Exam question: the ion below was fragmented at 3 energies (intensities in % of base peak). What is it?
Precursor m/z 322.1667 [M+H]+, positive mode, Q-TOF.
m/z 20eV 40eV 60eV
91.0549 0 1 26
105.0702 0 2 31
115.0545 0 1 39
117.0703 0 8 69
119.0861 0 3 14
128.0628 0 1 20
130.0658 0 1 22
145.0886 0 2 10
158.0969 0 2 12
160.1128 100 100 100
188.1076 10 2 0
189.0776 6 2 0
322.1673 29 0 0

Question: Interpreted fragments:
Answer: 160.1128 C11H14N+; 158.0969 C11H12N+; 145.0886 C10H11N+; 130.0658 C9H8N+; 128.0628 C10H8+; 119.0861 C9H11+; 117.0703 C9H9+; 115.0545 C9H7+
Question: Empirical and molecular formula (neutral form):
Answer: C18H19N5O
Question: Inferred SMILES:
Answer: CC(C(=O)Nc1ccnc2ccnn12)N1CCc2ccccc2C1
